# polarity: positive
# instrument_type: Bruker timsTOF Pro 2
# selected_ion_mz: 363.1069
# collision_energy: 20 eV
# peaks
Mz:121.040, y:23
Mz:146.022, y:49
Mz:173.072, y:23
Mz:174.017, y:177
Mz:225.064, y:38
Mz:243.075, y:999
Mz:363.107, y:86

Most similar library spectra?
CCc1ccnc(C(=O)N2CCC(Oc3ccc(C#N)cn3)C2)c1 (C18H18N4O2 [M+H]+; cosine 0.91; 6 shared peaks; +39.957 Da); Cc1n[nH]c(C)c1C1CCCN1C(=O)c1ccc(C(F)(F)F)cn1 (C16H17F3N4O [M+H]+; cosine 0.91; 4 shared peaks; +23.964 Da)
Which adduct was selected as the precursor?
[M+H]+
Proposed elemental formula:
C17H13F3N4O2
Fragment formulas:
243.075 C11H10F3N2O+; 174.017 C7H3F3NO+; 146.022 C6H3F3N+
Proposed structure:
N#Cc1ccc(OC2CCN(C(=O)c3cccc(C(F)(F)F)n3)C2)nc1
